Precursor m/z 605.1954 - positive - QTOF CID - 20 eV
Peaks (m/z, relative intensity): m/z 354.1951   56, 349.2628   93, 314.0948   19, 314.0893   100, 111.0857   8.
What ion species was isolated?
[2M+Na]+
Formula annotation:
C14H14FN3O3
Number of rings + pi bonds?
9
